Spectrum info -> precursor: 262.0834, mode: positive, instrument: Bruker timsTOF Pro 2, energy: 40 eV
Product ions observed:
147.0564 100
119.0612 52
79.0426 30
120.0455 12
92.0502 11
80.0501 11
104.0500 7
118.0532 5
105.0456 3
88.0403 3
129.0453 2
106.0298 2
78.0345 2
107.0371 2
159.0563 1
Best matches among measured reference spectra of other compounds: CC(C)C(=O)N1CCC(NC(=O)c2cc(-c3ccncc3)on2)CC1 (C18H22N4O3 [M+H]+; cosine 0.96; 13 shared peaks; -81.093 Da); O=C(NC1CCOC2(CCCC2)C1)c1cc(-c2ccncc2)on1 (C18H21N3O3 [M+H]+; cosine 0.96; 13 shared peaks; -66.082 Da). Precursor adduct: [M+H]+. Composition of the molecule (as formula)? C12H11N3O4. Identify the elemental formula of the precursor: C12H12N3O4+. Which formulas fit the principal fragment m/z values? 147.0564 C8H7N2O+, 119.0612 C7H7N2+, 118.0532 C7H6N2+, 80.0501 C5H6N+, 79.0426 C5H5N+. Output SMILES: CN(CC(=O)O)C(=O)c1cc(-c2ccncc2)on1.
